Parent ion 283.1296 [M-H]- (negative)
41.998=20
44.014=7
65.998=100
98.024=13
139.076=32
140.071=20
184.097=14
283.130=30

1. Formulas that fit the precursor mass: C16H25ClS (+1.2 ppm), C13H20N2O5 (-1.2 ppm), C8H21ClN6O3 (+1.8 ppm), C14H21FN2OS (+3.6 ppm), C14H24N2S2 (-4.3 ppm); 11 CHNOPSFCl formulas within 5 ppm
2. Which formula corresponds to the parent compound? C13H20N2O5
3. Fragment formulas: 184.097 C9H14NO3-, 140.071 C7H10NO2-, 139.076 C8H11O2-, 65.998 C3NO-, 41.998 CNO-
4. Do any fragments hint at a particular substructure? 41.998 = cyanate
5. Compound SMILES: COc1cc(C(=O)NC(CCO)C2CCOCC2)on1
6. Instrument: Orbitrap ID-X
7. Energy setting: NCE 20%
